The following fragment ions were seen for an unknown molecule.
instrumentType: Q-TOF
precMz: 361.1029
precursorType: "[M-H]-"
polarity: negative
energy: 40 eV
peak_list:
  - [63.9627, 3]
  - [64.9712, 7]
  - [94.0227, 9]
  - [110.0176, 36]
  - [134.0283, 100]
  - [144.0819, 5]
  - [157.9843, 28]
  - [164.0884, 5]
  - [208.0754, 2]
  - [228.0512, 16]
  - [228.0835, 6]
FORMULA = C18H19FN2O3S
GROUPS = amide, sulfonamide, benzene ring, pyrrolidine, aryl fluoride
SMILES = O=C(NCc1ccccc1)c1ccc(F)c(S(=O)(=O)N2CCCC2)c1
NAME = N-benzyl-4-fluoro-3-(pyrrolidine-1-sulfonyl)benzamide
